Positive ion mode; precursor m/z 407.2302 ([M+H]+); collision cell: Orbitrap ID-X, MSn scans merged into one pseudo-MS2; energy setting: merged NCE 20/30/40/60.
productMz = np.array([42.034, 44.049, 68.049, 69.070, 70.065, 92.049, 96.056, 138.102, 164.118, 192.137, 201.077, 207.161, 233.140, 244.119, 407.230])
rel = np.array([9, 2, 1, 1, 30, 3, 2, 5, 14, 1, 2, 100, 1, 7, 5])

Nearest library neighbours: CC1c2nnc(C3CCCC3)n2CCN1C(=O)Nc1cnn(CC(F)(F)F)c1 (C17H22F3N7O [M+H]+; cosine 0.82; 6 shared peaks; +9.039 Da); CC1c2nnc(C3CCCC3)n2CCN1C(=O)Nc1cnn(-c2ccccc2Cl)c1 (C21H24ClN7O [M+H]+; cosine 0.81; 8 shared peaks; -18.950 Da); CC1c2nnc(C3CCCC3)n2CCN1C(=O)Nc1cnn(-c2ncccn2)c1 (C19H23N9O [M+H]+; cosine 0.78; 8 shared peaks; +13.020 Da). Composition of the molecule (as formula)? C21H26N8O. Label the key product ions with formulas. 244.119 C12H14N5O+; 207.161 C11H19N4+; 164.118 C9H14N3+; 70.065 C4H8N+; 42.034 C2H4N+. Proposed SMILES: CC1c2nnc(C3CCCC3)n2CCN1C(=O)Nc1ccn(Cc2ccncc2)n1.
